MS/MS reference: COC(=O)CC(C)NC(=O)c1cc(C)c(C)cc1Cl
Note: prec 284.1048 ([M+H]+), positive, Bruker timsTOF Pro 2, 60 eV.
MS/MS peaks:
strong (>30%): 103.055 [C8H7+] 77.039 [C6H5+] 104.062 [C8H8+] 139.032 [C8H8Cl+]
medium (5-30%): 167.026 [C9H8ClO+] 102.047 [C8H6+]
